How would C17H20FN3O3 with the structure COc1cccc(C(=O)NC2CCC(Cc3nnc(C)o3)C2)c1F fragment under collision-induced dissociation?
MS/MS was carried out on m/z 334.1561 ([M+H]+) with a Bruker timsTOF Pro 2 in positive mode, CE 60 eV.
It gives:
[67.0547:98] [C5H7+]
[74.0154:68]
[75.0234:141] [C6H3+]
[77.0390:721] [C6H5+]
[79.0547:33] [C6H7+]
[81.0701:42] [C6H9+]
[82.0215:68] [C5H3F+]
[95.0299:999] [C6H4F+]
[97.0455:193] [C6H6F+]
[99.0560:113] [C4H7N2O+]
[110.0172:915]
[112.0326:89]
[123.0362:46]
[125.0407:794] [C7H6FO+]
[127.0566:31] [C7H8FO+]
[153.0355:923] [C8H6FO2+]
Collision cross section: 176.6
